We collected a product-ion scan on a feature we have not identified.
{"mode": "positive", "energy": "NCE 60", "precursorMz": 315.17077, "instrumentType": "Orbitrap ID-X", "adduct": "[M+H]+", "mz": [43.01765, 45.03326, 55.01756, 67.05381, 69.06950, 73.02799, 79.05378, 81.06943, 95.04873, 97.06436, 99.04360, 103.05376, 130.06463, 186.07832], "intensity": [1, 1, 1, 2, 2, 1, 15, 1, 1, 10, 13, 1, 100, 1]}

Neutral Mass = 314.1630
Precursor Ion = C18H23N2O3+
Formula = C18H22N2O3
Rdbe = 9
Smiles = O=C(Cn1ccc2ccccc21)NC1CCC2OCCOC2C1
